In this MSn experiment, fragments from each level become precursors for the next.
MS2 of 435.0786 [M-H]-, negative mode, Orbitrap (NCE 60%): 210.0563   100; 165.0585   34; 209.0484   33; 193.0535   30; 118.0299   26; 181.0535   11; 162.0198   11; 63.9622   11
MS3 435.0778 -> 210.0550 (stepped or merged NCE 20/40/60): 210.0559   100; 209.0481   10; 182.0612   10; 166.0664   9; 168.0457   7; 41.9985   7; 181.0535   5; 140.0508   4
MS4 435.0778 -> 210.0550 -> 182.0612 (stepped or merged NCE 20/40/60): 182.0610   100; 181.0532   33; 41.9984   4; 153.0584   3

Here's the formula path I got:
C20H20ClN2O5S- -(C7H12ClNO3S)-> C13H8NO2- -(CO)-> C12H8NO-
formula	C20H21ClN2O5S
smiles	Clc1ccc(S(=O)(=O)N2CCCCCC2)cc1C(=O)Nc1ccccc1C(=O)O
name	2-[5-(Azepane-1-sulfonyl)-2-chloro-benzoylamino]-benzoic acid
